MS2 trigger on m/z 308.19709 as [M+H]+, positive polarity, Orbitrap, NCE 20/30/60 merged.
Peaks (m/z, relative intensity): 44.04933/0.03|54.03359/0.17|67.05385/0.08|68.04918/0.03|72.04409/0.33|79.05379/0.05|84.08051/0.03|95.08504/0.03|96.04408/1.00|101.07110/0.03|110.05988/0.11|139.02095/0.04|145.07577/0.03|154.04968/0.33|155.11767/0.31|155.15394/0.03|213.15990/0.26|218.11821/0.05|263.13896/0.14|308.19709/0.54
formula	C16H25N3O3
smiles	Cc1cnc(COCC(=O)N2CCC3(CCCN3C)CC2)o1
